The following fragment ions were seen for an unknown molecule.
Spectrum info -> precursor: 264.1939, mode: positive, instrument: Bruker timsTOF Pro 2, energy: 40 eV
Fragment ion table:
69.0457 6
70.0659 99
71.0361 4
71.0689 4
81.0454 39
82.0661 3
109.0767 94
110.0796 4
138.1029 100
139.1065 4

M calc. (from [M+H]+): 264.1939 - 1.0073 = 263.1866 Da
Filtering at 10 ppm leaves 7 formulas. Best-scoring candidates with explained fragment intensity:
C9H22FN7O -1.4 ppm, 69%
C14H24F3N +2.0 ppm, 29%
C12H21N7 +3.0 ppm, 97%
C16H25NO2 -7.2 ppm, 58%
C9H25N7S -9.8 ppm, 31%
Fragments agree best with C12H21N7, which has 6 rings plus double bonds and a +3.0 ppm error.
Can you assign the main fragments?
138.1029 C7H12N3+, loss of C5H10N4
109.0767 C6H9N2+, loss of C6H13N5
81.0454 C4H5N2+, loss of C8H17N5
71.0361 CH3N4+, loss of C11H19N3
70.0659 C4H8N+, loss of C8H14N6
69.0457 C3H5N2+, loss of C9H17N5
Parts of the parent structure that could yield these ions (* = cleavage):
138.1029 *CNC(C)Cn1cccn1
109.0767 *C(C)Cn1cccn1
81.0454 *Cn1cccn1
71.0361 *c1nnnn1*
Solution: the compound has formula C12H21N7 and SMILES CCCCn1nnnc1CNC(C)Cn1cccn1.
